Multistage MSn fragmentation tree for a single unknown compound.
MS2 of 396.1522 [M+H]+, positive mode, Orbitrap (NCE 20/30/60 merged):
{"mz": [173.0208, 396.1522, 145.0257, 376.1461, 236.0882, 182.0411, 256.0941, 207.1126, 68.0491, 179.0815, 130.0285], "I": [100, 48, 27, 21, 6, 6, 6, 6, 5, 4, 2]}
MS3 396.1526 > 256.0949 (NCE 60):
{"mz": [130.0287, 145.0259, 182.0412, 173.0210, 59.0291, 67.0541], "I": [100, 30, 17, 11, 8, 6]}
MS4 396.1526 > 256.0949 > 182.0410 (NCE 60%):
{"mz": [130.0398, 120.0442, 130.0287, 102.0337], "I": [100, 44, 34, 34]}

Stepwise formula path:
C19H21F3N3O3+ -(C6H8N2O2)-> C13H13F3NO+ -(C4H7F)-> C9H6F2NO+
Molecular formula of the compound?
C19H20F3N3O3
Structure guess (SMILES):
O=C(c1ccccc1C(F)(F)F)N1CCC(N2CC(=O)N(C3CC3)C2=O)CC1
Record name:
3-cyclopropyl-1-{1-[2-(trifluoromethyl)benzoyl]piperidin-4-yl}imidazolidine-2,4-dione
